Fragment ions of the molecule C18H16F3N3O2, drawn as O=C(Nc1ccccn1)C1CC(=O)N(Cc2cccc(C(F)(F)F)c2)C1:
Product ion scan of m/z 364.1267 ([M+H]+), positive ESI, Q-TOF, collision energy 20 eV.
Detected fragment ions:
m/z 95.0606   3 (C5H7N2+) / 149.0718   8 / 159.0421   3 (C8H6F3+) / 177.0669   100 (C9H9N2O2+) / 188.0689   7 (C9H9F3N+) / 189.0682   3 / 344.1217   4 (C18H16F2N3O2+) / 364.1274   75 (C18H17F3N3O2+).
